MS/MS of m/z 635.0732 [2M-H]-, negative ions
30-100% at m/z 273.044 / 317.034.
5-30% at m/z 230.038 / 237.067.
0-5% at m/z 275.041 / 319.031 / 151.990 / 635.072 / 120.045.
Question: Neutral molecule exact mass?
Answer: 318.0407
Question: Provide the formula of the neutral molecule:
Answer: C15H11ClN2O4
Question: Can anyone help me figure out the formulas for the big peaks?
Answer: 317.034 C15H10ClN2O4-; 273.044 C14H10ClN2O2-; 237.067 C14H9N2O2-; 230.038 C13H9ClNO-
Question: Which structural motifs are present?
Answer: carboxylic acid, amide, benzene ring, aryl chloride
Question: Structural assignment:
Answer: O=C(N)c1cccc(C(=O)Nc2ccc(Cl)c(C(=O)O)c2)c1
Question: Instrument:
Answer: Bruker timsTOF Pro 2
Question: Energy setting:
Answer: 20/40/60 eV combined
Question: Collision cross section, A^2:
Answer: 235.4
